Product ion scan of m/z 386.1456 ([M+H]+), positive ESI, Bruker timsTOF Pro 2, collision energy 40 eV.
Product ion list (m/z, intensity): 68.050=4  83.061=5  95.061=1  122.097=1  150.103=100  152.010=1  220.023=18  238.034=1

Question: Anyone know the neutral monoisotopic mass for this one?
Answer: 385.1373
Question: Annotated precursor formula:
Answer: C19H21FN5OS+
Question: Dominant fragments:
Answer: 220.023 C11H7FNOS+, 150.103 C8H12N3+, 68.050 C4H6N+
Question: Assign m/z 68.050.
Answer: C4H6N+
Question: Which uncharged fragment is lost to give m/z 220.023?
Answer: C8H14N4
Question: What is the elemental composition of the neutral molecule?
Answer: C19H20FN5OS
Question: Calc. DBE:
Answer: 12
Question: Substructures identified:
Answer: amide, benzene ring, thiazole, aryl fluoride
Question: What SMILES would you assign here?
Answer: c1(Cc2nc(C(=O)NC3CCCn4nc(CC)nc43)cs2)cccc(F)c1
